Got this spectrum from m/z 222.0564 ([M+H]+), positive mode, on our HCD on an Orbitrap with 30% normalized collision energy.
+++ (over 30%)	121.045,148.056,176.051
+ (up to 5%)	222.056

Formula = C11H8FNO3
Rdbe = 8
Name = 2-[2-(4-fluorophenyl)-1,3-oxazol-4-yl]acetic acid
Smiles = O=C(O)Cc1coc(-c2ccc(F)cc2)n1
